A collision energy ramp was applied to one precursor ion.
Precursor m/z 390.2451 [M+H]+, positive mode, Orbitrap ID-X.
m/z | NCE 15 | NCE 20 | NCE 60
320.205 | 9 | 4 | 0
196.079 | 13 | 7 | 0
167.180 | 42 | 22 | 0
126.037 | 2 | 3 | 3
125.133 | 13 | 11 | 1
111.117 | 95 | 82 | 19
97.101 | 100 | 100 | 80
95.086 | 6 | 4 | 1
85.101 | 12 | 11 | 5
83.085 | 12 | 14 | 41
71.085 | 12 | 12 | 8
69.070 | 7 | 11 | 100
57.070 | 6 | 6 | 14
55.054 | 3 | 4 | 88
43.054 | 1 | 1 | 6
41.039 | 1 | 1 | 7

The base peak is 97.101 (C7H13+) when the collision energy is low and 69.070 (C5H9+) when it is high.
Formula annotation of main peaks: 196.079 C10H14NOS+; 167.180 C12H23+; 125.133 C9H17+; 111.117 C8H15+; 97.101 C7H13+; 85.101 C6H13+; 83.085 C6H11+; 71.085 C5H11+. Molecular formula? C23H35NO2S. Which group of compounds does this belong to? Benzenoids > Benzene and substituted derivatives > Anilides. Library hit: Dalcetrapib. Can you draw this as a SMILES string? CCC(CC)CC1(C(=O)Nc2ccccc2SC(=O)C(C)C)CCCCC1.
